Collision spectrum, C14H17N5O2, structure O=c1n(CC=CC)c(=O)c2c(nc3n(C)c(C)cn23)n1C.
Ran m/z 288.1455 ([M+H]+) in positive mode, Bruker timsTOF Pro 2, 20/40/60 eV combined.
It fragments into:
95.0604 5
110.0713 2
120.0560 2
121.0623 3
122.0717 20
135.0792 4
136.0874 10
147.0676 3
148.0761 3
149.0824 4
163.0983 26
175.0877 4
176.0697 9
188.0936 4 C9H10N5+
190.1088 4 C9H12N5+
191.0933 21
216.0885 6 C10H10N5O+
234.0991 100 C10H12N5O2+
246.0992 12 C11H12N5O2+
288.1457 34 C14H18N5O2+
